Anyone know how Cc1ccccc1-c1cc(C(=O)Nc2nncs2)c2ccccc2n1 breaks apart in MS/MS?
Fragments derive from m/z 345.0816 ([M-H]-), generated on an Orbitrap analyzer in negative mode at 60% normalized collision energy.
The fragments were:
286.097 100
218.096 38 C16H12N-
57.975 8
41.998 5 CNO-
216.081 3 C16H10N-
41.014 2
243.091 2 C17H11N2-
